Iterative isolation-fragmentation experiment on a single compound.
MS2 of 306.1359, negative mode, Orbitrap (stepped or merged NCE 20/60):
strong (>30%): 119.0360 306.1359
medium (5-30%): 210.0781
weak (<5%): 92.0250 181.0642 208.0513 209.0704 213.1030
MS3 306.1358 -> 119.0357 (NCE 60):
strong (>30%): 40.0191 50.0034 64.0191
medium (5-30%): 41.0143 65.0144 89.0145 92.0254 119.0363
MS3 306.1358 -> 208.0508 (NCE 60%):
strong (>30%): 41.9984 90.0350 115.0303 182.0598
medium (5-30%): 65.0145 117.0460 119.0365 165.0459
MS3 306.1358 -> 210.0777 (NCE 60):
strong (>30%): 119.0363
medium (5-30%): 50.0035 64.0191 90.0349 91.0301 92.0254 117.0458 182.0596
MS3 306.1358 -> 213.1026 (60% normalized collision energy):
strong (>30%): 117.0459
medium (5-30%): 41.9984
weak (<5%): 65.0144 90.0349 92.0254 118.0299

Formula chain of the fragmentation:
C17H16N5O- -(C12H13NO)-> C5H3N4-
C17H16N5O- -(C6H8O)-> C11H8N5-
{"adduct": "[M-H]-", "formula": "C17H17N5O", "smiles": "O=C(Nc1cccc(-c2ccc3nncn3n2)c1)C1CCCC1"}
